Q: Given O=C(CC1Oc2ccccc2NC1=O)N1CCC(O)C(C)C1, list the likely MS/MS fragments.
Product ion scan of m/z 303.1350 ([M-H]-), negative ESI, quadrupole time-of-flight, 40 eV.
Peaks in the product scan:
s 30-100% | 118.0297 [C7H4NO-]
m 5-30% | 134.0238 [C7H4NO2-],188.0368 [C10H6NO3-]
